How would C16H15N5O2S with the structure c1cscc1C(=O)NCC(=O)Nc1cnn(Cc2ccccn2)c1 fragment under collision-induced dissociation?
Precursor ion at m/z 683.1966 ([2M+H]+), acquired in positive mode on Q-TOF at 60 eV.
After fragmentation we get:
BIG PEAKS [> 30 %]: m/z 175.0977 110.9903
MID-SIZE PEAKS [5–30 %]: m/z 175.1235 158.0701 140.0157 92.0541 92.0511
CCS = 244.9
